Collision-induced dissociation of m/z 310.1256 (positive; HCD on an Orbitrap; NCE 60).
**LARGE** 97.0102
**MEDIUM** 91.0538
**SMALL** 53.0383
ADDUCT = [M+H]+
NEUTRAL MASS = 309.1187
FORMULA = C19H19NOS
PRECURSOR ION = C19H20NOS+
FRAGMENTS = 97.0102 C5H5S+; 91.0538 C7H7+
RDBE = 11
SMILES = O(Cc1ccccc1)c1cccc(CNCc2cccs2)c1
